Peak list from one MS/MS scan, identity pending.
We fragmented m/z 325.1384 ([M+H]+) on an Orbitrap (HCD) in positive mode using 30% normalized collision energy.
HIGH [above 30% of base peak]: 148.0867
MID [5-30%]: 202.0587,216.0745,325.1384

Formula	C14H15F3N6
Smiles	Cc1ccc(N2CC(N(C)c3nccc(C(F)(F)F)n3)C2)nn1
